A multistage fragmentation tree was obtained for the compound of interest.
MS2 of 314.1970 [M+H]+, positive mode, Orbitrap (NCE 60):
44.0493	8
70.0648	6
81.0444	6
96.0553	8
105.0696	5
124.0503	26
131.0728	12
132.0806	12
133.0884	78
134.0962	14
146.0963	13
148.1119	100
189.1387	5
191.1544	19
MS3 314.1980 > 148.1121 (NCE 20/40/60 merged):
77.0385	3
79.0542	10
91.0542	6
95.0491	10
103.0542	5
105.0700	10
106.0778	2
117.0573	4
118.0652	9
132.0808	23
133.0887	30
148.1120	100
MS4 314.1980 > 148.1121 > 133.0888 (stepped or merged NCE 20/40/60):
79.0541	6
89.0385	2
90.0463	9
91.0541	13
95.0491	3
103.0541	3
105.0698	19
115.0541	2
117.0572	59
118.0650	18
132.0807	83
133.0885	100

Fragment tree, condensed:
C17H24N5O+ -(C7H10N4O)-> C10H14N+ -(CH3)-> C9H11N+
So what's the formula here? C17H23N5O. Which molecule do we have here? 4-(2,3-dimethylphenyl)-N-(1-methyl-1H-pyrazol-4-yl)piperazine-1-carboxamide. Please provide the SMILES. Cc1cccc(N2CCN(C(=O)Nc3cnn(C)c3)CC2)c1C.
